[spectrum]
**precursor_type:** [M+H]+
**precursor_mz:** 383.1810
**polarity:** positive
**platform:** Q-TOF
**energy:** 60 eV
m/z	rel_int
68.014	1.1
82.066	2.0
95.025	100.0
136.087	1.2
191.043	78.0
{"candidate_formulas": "C15H26F3N4O2P (-2.2 ppm), C17H21F3N6O (+2.2 ppm), C9H25F3N8O3S (+3.9 ppm), C12H27F4N4O3P (-5.1 ppm), C20H20F2N6 (+5.2 ppm); 86 CHNOPSFCl formulas within 10 ppm", "formula": "C17H21F3N6O", "rdbe": "9", "smiles": "O=C(c1cnn(CCC(F)(F)F)c1)N1CCC(c2nncn2C2CC2)CC1"}
